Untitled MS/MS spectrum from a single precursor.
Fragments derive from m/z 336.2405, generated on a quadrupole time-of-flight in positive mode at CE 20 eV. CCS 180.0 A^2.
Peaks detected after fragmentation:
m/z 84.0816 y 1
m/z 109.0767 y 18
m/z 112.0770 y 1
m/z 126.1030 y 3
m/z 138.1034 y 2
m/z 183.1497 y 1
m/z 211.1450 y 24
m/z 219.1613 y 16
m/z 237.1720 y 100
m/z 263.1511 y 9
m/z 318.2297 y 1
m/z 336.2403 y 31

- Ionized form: [M+H]+
- Neutral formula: C17H29N5O2
- Which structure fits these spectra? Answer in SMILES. CCc1cc(CNC(=O)C2CCCN(C(=O)NCC(C)C)C2)[nH]n1
